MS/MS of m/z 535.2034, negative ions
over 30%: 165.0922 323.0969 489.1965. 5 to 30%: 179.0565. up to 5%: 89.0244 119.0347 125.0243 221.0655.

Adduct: [M+HCOO]-
Neutral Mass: 490.2050
Formula: C22H34O12
Neutral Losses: CH2O2 (formic acid from the adduct) to 489.1965
Class: Organic oxygen compounds > Organooxygen compounds > Carbohydrates and carbohydrate conjugates
Np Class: Terpenoids / Monoterpenoids
Smiles: C1(O)C(O)C(COC2OC(CO)C(O)C(O)C2O)OC(OC(=O)C2=C(C)C=CCC2(C)C)C1O
Name: jasminoside R
Instrument: Orbitrap ID-X
Collision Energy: NCE 15
